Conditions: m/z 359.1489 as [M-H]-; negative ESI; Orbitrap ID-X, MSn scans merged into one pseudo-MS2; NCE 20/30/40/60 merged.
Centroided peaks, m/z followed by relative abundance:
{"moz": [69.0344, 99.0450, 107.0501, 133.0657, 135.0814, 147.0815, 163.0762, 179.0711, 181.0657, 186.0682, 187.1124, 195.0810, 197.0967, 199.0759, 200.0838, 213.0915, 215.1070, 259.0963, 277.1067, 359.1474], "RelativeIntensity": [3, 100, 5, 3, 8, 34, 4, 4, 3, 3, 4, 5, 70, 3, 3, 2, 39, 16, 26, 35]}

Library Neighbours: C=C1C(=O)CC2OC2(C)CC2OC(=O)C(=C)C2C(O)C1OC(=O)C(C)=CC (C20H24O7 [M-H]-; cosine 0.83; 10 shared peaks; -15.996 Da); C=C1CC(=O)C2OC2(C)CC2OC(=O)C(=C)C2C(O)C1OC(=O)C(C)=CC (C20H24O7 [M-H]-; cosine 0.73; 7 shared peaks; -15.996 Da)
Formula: C20H24O6
Fragments: 215.1070 C14H15O2-; 197.0967 C14H13O-; 99.0450 C5H7O2-
Smiles: C=C1C(=O)OC2CC(C)=CC(=O)C=C(C)C(OC(=O)C(C)=CC)C(O)C12
